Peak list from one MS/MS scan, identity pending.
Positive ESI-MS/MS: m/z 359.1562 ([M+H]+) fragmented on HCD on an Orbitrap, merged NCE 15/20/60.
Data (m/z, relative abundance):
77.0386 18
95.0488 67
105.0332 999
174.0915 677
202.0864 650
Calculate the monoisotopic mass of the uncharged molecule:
358.1493
Molecular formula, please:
C20H20F2N2O2
functional_groups:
amide, benzene ring, pyrrolidine, aryl fluoride
Molecular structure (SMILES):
O=C(NCCc1c(F)cccc1F)C1CCCN1C(=O)c1ccccc1
Compound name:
1-benzoyl-N-[2-(2,6-difluorophenyl)ethyl]pyrrolidine-2-carboxamide
